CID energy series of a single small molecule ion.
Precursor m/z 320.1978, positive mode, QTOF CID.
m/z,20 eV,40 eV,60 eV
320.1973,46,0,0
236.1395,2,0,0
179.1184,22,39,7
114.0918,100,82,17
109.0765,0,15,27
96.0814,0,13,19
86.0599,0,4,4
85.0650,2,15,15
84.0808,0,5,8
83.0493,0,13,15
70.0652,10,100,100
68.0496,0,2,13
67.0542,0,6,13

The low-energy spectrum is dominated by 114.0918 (C6H12NO+), the high-energy spectrum by 70.0652 (C4H8N+).
Which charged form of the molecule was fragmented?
[M+H]+
Which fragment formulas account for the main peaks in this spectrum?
179.1184 C10H15N2O+; 114.0918 C6H12NO+; 109.0765 C6H9N2+; 96.0814 C6H10N+; 85.0650 C5H9O+; 83.0493 C5H7O+; 70.0652 C4H8N+; 68.0496 C4H6N+
Formula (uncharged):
C17H25N3O3
Q: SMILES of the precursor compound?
CC(C)C(=O)Nc1ccc(NC(=O)CNCC2CCCO2)cc1
